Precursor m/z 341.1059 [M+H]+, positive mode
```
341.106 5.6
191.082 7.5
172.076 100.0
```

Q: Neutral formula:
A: C19H17ClN2O2
Q: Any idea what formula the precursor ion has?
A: C19H18ClN2O2+
Q: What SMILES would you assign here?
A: Cc1ccc2cc(CN(C)C(=O)c3cccc(Cl)c3)c(=O)[nH]c2c1
Q: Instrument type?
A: Orbitrap ID-X
Q: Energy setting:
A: 20% (normalized)
